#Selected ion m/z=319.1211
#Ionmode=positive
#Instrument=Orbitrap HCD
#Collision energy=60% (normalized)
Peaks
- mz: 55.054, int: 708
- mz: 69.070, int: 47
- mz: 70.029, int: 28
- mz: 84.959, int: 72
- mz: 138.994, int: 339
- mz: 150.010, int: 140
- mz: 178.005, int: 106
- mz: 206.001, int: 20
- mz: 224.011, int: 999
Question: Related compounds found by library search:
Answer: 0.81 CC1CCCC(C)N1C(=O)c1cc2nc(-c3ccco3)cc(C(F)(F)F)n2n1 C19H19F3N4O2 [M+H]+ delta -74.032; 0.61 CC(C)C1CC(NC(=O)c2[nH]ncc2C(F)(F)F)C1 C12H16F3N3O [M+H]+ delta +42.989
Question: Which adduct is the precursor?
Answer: [M+H]+
Question: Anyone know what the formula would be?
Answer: C17H19ClN2O2
Question: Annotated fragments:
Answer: 178.005 C9H5ClNO+; 150.010 C8H5ClN+; 69.070 C5H9+; 55.054 C4H7+
Question: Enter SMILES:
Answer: CC1CCCC(C)N1C(=O)c1cc(-c2ccccc2Cl)on1
Question: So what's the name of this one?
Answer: 1-{[5-(2-chlorophenyl)-3-isoxazolyl]carbonyl}-2,6-dimethylpiperidine
